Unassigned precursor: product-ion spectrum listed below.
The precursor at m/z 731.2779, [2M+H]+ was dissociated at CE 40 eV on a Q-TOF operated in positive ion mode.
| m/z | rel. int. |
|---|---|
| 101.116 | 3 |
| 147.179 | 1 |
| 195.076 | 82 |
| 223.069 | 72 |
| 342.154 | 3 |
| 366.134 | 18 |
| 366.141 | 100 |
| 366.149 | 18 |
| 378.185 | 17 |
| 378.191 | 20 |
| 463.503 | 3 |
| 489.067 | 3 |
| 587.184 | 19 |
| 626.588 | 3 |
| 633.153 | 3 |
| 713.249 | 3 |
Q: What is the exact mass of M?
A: 365.1351
Q: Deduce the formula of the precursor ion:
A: C36H37F6N6O4+
Q: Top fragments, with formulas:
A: 223.069 C8H10F3N2O2+
Q: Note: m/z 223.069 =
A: C8H10F3N2O2+
Q: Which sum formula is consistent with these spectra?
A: C18H18F3N3O2
Q: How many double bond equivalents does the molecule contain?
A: 10
Q: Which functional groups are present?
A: amide, secondary amine, benzene ring, pyrrolidine, trifluoromethyl
Q: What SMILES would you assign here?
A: O=C(CNC(=O)C1CNCC1C(F)(F)F)Nc1cccc2ccccc12
